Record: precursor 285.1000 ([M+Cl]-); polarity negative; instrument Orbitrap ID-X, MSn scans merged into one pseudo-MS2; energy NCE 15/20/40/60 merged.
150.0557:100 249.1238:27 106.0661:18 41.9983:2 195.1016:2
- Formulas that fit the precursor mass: C7H19N6O2P (-0.4 ppm), C8H19ClN6O (-1.2 ppm), C13H18N2O3 (-4.6 ppm); 5 CHNOPSFCl formulas within 5 ppm
- Neutral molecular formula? C13H18N2O3
- Which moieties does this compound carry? carboxylic acid; urea; benzene ring
- Annotation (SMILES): Cc1ccc(C(=O)O)cc1NC(=O)NC(C)(C)C
